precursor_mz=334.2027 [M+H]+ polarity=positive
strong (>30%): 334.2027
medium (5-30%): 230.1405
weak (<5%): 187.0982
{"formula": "C20H23N5", "fragments": "230.1405 C12H16N5+", "class": "Piperazines", "smiles": "CC(Nc1nc(N2CCNCC2)nc2ccccc12)c1ccccc1", "instrument": "Orbitrap ID-X", "collision_energy": "20% (normalized)"}
